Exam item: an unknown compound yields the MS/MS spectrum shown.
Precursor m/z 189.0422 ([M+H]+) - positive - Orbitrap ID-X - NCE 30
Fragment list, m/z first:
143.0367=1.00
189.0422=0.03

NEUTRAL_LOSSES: CH2O2 (formic acid (or H2O + CO)) to 143.0367. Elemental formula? C7H9ClN2O2. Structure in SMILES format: Cc1nn(C(C)C(=O)O)cc1Cl.
